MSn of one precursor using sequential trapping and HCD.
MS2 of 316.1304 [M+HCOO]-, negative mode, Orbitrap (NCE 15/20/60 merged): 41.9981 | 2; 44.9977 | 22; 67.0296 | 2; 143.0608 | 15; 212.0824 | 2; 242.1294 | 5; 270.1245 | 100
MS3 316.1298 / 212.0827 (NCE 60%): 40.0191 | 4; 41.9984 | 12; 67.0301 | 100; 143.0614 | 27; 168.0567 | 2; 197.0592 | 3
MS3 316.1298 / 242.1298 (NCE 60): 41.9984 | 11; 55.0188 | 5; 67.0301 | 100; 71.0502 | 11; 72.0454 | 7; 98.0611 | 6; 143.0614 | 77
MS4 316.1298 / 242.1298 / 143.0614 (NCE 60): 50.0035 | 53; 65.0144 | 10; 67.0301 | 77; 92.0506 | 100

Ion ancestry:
C16H18N3O4-, minus C4H8O3 gives C12H10N3O-
C16H18N3O4-, minus C2H2O3 gives C14H16N3O-, minus C5H9NO gives C9H7N2-
Q: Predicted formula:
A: C15H17N3O2
Q: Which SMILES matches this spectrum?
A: C1CC1(O)C(=O)NC(C)c1ccc(-n2ccnc2)cc1
